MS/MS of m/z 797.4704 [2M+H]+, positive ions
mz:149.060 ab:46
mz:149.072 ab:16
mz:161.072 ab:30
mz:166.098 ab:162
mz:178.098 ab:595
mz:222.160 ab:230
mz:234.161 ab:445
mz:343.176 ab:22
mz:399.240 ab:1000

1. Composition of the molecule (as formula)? C22H30N4O3
2. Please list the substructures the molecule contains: amide; lactam; methoxy; benzene ring; pyrazole
3. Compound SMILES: COCc1ccc(C(=O)NCC2CC(=O)N(C(C)(C)C)C2c2cnn(C)c2)cc1
4. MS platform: Bruker timsTOF Pro 2
5. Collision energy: stepped 20/40/60 eV
6. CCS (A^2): 291.2
